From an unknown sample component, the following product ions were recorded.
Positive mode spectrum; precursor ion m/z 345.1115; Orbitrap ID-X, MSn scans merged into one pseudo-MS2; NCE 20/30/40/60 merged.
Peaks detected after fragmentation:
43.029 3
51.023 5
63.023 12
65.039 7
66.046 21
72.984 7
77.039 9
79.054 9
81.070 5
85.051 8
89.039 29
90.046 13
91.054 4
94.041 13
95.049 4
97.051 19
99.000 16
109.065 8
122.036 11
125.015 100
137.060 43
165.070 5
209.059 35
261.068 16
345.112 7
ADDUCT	[M+H]+
NEUTRAL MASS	344.1040
PRECURSOR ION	C17H18ClN4O2+
FRAGMENTS	261.068 C15H14ClO2+, 137.060 C8H9O2+, 125.015 C7H6Cl+, 97.051 C3H5N4+, 90.046 C7H6+, 89.039 C7H5+, 79.054 C6H7+, 77.039 C6H5+
DIAGNOSTIC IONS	125.015 = chlorobenzyl, 77.039 = phenyl
FORMULA	C17H17ClN4O2
RDBE	11
GROUPS	methoxy, benzene ring, aryl chloride
SMILES	COc1cccc(CNc2ncn[nH]2)c1OCc1ccc(Cl)cc1
